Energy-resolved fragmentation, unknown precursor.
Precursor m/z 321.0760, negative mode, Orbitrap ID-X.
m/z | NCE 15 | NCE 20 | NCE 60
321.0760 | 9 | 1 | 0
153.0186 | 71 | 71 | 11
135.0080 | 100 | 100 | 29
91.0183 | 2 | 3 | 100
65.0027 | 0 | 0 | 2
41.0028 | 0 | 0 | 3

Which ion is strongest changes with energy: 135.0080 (C7H3O3-) at the low end, 91.0183 (C6H3O-) at the high end.
Anyone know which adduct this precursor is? [M-H]-
Main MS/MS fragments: 153.0186 C7H5O4-; 135.0080 C7H3O3-; 91.0183 C6H3O-
Which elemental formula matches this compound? C19H14O5
Enter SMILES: O=C(COC(=O)c1ccc(O)cc1O)c1ccc2ccccc2c1
